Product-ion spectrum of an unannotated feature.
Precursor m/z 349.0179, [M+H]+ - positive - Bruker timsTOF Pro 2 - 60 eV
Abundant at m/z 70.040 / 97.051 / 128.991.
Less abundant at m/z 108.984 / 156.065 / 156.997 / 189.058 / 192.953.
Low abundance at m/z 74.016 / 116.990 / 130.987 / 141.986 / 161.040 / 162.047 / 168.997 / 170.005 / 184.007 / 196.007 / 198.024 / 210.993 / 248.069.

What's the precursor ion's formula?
C11H11ClFN4O4S+
Best-fit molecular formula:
C11H10ClFN4O4S
2D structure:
COC(=O)Cn1cnc(NS(=O)(=O)c2ccc(F)c(Cl)c2)n1
Library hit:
methyl 2-[3-(3-chloro-4-fluorobenzenesulfonamido)-1H-1,2,4-triazol-1-yl]acetate
